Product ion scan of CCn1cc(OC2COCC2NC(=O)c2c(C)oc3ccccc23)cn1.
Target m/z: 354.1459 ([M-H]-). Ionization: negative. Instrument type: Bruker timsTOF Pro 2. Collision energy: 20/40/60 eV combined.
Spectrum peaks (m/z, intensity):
111.0565:14[C5H7N2O-] 131.0498:55[C9H7O-] 224.0705:2[C14H10NO2-] 242.0829:12[C14H12NO3-] 354.1466:100[C19H20N3O4-]
Collision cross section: 180.4
